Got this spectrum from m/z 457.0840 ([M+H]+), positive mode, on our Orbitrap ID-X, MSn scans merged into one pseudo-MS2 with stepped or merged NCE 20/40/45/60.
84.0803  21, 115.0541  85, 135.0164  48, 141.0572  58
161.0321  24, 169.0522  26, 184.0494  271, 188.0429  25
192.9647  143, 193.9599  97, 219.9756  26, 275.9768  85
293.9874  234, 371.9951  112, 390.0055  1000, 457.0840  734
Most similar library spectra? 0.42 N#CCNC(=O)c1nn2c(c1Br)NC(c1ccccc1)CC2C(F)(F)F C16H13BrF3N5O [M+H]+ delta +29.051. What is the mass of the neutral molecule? 456.0773. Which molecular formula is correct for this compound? C19H20BrF3N4O. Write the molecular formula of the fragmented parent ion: C19H21BrF3N4O+. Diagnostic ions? 84.0803 = tetrahydropyridinium (piperidine type). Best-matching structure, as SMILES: O=C(c1cc2n(n1)C(C(F)(F)F)CC(c1ccc(Br)cc1)N2)N1CCCCC1.
